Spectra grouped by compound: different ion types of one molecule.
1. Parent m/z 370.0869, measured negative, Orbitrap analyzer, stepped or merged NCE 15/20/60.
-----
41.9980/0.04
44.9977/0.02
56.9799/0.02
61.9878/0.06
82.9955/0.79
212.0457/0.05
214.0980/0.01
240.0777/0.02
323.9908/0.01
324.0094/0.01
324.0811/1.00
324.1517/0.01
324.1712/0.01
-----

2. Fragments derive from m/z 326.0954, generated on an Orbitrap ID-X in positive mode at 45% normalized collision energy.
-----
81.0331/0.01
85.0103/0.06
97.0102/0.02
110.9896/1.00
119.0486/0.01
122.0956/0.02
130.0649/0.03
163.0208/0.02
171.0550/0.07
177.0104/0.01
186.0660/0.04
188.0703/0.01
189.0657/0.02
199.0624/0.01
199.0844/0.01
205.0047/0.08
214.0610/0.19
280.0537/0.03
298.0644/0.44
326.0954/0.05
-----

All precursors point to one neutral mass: 325.0887 from 370.0869 as [M+HCOO]-; 325.0881 from 326.0954 as [M+H]+.
1. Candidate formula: C17H15N3O2S
2. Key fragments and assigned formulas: from the [M+HCOO]- precursor, 324.0811 C17H14N3O2S-, 212.0457 C11H6N3O2-, 82.9955 C4H3S-, 41.9980 CNO-
3. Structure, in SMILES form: CCOc1ccc(-c2cccc(NC(=O)c3cccs3)c2)nn1
